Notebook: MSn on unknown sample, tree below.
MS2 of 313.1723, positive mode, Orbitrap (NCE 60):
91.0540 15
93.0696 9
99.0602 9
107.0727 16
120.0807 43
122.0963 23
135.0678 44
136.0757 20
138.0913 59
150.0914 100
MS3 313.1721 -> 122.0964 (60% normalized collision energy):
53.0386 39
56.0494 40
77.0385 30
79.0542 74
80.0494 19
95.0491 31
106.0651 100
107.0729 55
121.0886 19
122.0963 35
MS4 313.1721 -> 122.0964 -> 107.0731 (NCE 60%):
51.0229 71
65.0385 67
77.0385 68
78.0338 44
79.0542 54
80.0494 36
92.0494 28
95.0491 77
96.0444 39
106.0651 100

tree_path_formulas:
C16H23F2N2O2+ -(C8H11F2NO2)-> C8H12N+ -(CH3)-> C7H9N+
1. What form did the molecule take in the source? [M+H]+
2. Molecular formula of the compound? C16H22F2N2O2
3. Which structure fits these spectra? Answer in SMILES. COc1nc(C)cc(C)c1CNC(=O)C1CCC(F)(F)CC1
